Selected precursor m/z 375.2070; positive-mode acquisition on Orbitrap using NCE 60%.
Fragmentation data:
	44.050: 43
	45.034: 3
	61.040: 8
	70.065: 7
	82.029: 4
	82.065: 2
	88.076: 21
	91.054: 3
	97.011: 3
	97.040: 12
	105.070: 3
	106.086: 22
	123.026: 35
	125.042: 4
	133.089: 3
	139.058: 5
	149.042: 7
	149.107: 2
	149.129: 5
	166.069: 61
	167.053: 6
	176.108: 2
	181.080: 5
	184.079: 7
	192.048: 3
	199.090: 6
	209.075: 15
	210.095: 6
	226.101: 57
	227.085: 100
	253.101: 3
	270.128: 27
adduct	[M+H]+
neutral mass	374.1988
precursor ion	C16H31N4O4S+
fragments	227.085 C10H15N2O2S+, 226.101 C10H16N3OS+, 166.069 C9H12NS+, 123.026 C7H7S+, 44.050 C2H6N+
formula	C16H30N4O4S
rdbe	4
groups	amide; primary amine; urea; thioether
smiles	NCCOCCOCCNC(=O)CCCCC1SCC2NC(=O)NC21
